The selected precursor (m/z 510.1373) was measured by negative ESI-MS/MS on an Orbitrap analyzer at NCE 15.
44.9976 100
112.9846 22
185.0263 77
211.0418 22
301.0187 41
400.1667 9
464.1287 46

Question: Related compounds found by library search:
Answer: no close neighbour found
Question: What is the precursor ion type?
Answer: [M+HCOO]-
Question: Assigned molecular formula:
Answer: C21H27N3O5S2
Question: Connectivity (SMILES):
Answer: CCOc1ccc(S(=O)(=O)C2CS(=O)(=O)CC2N2CCN(c3ccccn3)CC2)cc1
